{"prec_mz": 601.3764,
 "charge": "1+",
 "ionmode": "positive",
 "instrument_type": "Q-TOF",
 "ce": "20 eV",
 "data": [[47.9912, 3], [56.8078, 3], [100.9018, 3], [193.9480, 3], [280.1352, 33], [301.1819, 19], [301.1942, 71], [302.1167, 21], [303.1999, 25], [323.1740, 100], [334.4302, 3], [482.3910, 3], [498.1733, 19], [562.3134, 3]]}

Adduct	[2M+H]+
Neutral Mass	300.1838
Formula	C18H24N2O2
Smiles	O=C(NCc1ccc(O)cc1)N1CCCC2(CC=CCC2)C1
